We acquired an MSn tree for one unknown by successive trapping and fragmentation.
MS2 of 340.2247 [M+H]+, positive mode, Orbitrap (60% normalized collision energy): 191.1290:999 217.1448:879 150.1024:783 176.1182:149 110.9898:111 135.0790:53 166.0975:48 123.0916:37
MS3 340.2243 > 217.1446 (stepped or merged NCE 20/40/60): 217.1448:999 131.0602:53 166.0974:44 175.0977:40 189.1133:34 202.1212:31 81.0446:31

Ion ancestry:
C18H26N7+ -(C6H9N3)-> C12H17N4+
1. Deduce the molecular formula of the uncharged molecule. C18H25N7
2. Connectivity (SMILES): CCc1cc(N2CCN(c3nccc(N4CCCC4)n3)CC2)ncn1
